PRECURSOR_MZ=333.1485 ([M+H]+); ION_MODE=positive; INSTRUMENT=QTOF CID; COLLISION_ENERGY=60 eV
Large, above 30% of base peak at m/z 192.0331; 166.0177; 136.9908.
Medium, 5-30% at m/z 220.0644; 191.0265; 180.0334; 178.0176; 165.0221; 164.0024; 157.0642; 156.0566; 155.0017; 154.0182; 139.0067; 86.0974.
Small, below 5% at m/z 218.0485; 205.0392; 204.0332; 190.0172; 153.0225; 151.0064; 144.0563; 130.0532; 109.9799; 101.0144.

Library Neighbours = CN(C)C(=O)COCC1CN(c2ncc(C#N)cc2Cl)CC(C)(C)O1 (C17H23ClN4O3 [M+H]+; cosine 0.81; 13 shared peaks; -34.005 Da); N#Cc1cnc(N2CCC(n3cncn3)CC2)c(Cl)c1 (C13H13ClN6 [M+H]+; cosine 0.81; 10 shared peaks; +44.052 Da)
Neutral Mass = 332.1404
Formula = C17H21ClN4O
Smiles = N#Cc1nc(N2CCC(C(=O)N3CCCCC3)CC2)ccc1Cl
